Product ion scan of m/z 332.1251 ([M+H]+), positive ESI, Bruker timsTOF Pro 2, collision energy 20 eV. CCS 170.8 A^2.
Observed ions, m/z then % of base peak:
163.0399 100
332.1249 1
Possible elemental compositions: C16H17N3O5 (+3.0 ppm), C15H18N5O2P (-6.0 ppm), C11H26ClN3O2S2 (+7.0 ppm), C9H17F4N7S (-7.3 ppm); 56 CHNOPSFCl formulas within 10 ppm
Composition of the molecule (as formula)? C16H17N3O5
Key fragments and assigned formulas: 163.0399 C9H7O3+
Predicted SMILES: Cc1nnc(C2COCCN2C(=O)c2cccc3c2OCCO3)o1
